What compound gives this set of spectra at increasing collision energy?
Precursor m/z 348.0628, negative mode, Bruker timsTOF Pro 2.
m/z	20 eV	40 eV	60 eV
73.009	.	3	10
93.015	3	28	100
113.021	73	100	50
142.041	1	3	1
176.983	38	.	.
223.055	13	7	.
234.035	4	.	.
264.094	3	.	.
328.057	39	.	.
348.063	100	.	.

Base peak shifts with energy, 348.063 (C16H12F2N3O2S-) first, then 93.015 (C6H2F-) at the top of the ramp.
Ion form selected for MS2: [M-H]-
Formula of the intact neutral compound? C16H13F2N3O2S
Give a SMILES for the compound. N#Cc1ccc(NC2CC2)c(NS(=O)(=O)c2c(F)cccc2F)c1
